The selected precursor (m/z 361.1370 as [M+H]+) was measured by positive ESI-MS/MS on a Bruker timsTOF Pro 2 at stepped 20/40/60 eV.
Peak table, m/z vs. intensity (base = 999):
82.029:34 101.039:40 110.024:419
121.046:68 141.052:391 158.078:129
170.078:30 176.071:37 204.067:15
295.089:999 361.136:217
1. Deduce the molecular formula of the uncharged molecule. C19H18F2N2O3
2. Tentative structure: O=C(CN1C(=O)C2C3C=CC(C3)C2C1=O)NCCc1c(F)cccc1F
